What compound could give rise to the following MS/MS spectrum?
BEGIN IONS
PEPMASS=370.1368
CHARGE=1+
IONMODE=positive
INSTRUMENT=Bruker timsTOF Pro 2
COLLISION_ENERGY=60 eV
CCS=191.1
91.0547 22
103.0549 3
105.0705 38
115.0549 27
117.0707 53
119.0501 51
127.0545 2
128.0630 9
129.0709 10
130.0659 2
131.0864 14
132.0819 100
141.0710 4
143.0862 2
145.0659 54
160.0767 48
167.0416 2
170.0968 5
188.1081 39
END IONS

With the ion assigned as [M+H]+, the free molecule has mass 370.1368 - 1.0073 = 369.1295.
There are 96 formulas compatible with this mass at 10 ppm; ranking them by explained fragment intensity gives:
C13H17F2N9S -0.1 ppm, 100%
C15H23N5O2S2 +0.6 ppm, 100%
C15H15N9O3 -0.7 ppm, 100%
C20H17F2N3O2 +1.7 ppm, 100%
C14H19N5O7 +2.9 ppm, 100%
C15H15N9O3 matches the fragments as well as C20H17F2N3O2; still, the formula is C20H17F2N3O2 (+1.7 ppm, RDBE 13).
How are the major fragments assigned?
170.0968 C12H12N+, loss of C8H6F2N2O2
91.0547 C7H7+, loss of C13H11F2N3O2; benzyl/tropylium
Possible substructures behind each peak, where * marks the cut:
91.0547 *Cc1ccccc1*
Identification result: 1'-{[3-(3,4-difluorophenyl)-1,2,4-oxadiazol-5-yl]methyl}-3H-spiro[2-benzofuran-1,3'-pyrrolidine] (C20H17F2N3O2) with SMILES c1ccc2c(c1)COC21CCN(Cc2nc(-c3ccc(F)c(F)c3)no2)C1.
